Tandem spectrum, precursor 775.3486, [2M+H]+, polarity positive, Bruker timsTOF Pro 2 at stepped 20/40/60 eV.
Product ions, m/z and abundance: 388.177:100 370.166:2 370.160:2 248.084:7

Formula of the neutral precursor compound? C22H21N5O2
Annotation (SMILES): O=C1CC2(CCN(C(=O)c3nc(-c4ccccc4)n(-c4ccccc4)n3)C2)CN1
